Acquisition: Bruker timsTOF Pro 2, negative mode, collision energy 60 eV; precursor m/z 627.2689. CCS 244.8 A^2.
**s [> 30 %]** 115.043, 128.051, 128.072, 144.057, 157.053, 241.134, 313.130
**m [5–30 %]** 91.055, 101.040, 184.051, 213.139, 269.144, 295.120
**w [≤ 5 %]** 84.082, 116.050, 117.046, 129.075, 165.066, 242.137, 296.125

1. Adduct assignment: [2M-H]-
2. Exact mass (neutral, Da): 314.1379
3. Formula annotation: C16H18N4O3
4. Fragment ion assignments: 313.130 C16H17N4O3-, 144.057 C8H6N3-, 128.072 C6H10NO2-
5. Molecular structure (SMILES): O=C(O)C1CCCCN1C(=O)Cn1cc(-c2ccccc2)nn1
6. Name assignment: (2R)-1-[2-(4-phenyl-1H-1,2,3-triazol-1-yl)acetyl]piperidine-2-carboxylic acid
